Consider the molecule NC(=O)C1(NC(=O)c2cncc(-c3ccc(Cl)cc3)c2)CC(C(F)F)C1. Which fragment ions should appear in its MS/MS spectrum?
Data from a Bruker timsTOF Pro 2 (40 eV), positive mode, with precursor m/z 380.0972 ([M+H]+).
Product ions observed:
- +++ [above 30% of base peak]: 335.0764
- ++ [5-30%]: 188.0271; 189.0349; 216.0218; 257.0483; 269.0847; 295.0641; 315.0706
- + [below 5%]: 218.0378; 230.0378; 232.0532; 233.0499; 267.0688; 281.0489; 300.0468
CCS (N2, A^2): 196.1
